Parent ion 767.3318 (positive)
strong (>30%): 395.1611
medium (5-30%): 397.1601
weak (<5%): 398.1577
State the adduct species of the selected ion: [2M+Na]+. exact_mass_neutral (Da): 372.1717. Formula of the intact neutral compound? C20H25ClN4O. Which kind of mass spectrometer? Bruker timsTOF Pro 2. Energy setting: 20/40/60 eV combined. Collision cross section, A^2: 275.9.
